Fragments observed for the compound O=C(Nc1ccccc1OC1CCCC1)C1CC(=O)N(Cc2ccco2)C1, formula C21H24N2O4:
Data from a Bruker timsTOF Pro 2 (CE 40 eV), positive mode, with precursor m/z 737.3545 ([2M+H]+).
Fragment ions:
mz,intensity
81.034,82
204.066,5
215.081,3
233.093,100
272.093,2
301.119,60
301.155,51
369.181,15
CCS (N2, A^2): 270.8
